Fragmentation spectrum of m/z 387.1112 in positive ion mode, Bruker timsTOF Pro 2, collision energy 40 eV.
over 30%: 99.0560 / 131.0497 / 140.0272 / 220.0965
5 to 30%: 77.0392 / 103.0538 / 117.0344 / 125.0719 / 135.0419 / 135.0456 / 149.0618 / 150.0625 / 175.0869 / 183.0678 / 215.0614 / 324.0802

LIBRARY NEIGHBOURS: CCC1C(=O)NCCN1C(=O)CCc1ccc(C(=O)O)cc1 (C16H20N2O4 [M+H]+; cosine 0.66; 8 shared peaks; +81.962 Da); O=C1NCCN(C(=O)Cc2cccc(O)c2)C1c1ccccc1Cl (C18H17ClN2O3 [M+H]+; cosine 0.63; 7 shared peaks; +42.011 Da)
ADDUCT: [M+H]+
FORMULA: C20H19ClN2O4
SMILES: O=C(O)c1ccc(CCC(=O)N2CCNC(=O)C2c2ccccc2Cl)cc1
NAME: 4-{3-[2-(2-chlorophenyl)-3-oxopiperazin-1-yl]-3-oxopropyl}benzoic acid
